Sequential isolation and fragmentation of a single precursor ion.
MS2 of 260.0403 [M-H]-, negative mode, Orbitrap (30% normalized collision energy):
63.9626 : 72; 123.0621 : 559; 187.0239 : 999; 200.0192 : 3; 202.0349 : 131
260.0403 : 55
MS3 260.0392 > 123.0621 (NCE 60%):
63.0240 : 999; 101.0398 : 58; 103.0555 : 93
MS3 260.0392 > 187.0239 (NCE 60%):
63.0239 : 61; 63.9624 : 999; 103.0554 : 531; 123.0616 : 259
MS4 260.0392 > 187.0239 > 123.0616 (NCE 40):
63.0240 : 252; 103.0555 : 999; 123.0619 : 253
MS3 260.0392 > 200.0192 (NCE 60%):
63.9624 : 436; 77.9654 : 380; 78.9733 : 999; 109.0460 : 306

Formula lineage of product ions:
C10H11FNO4S- -(C2H3NO4S)-> C8H8F-
C10H11FNO4S- -(C2H3NO2)-> C8H8FO2S- -(O2S)-> C8H8F-
C10H11FNO4S- -(C2H4O2)-> C8H7FNO2S-
Formula	C10H12FNO4S
Smiles	Cc1cc(F)cc(C)c1S(=O)(=O)NCC(=O)O
